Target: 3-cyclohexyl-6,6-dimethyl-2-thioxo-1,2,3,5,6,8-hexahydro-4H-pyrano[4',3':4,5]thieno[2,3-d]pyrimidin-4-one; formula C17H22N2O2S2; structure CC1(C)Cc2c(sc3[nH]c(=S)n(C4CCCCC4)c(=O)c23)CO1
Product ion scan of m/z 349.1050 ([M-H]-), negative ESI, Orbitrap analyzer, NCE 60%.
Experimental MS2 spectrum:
strong (>30%): 57.9750 208.9832 [C8H5N2OS2-]
medium (5-30%): 41.9979 [CNO-] 148.0089 165.9777 231.0944 291.0612
weak (<5%): 149.0166 276.0376
